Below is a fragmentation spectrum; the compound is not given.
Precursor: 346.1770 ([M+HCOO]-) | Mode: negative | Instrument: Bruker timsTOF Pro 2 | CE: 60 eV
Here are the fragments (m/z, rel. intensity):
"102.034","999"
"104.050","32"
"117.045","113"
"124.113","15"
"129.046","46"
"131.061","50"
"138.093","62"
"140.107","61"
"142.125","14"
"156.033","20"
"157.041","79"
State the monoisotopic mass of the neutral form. 301.1790
What's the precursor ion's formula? C18H24N3O4-
Q: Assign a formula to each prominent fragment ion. 157.041 C9H5N2O-; 140.107 C8H14NO-; 138.093 C8H12NO-; 131.061 C8H7N2-; 129.046 C8H5N2-; 117.045 C7H5N2-; 104.050 C7H6N-; 102.034 C7H4N-
Looking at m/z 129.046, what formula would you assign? C8H5N2-
Elemental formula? C17H23N3O2
Note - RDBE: 8
Can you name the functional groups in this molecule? amide; alcohol; aniline nitrogen; nitrile; benzene ring; piperidine
Write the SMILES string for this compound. CCC(O)C1CCCCN1C(=O)CNc1ccc(C#N)cc1
